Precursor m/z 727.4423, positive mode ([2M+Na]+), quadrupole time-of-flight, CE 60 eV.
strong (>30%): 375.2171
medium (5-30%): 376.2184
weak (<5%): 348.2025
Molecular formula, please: C21H28N4O. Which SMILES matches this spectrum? CCc1nnc(C2CCCN(Cc3ccccc3C(C)(C)C#N)C2C)o1.
